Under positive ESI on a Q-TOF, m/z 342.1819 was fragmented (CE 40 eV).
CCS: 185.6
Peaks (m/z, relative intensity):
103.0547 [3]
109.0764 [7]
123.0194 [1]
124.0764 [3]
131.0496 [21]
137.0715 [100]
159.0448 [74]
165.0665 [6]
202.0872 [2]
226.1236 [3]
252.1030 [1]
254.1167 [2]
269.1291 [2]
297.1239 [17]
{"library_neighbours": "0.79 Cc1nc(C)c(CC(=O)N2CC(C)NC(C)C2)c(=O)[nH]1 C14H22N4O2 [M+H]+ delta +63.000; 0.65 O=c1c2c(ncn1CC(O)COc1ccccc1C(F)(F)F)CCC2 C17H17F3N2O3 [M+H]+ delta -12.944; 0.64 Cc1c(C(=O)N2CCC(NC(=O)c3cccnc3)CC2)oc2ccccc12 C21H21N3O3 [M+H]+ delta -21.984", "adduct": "[M+H]+", "neutral_mass": "341.1739", "formula": "C19H23N3O3", "fragments": "159.0448 C10H7O2+; 137.0715 C7H9N2O+; 131.0496 C9H7O+", "rdbe": "10", "smiles": "CN(C)Cc1c(C(=O)N2CCCC3C(=O)NCC32)oc2ccccc12"}
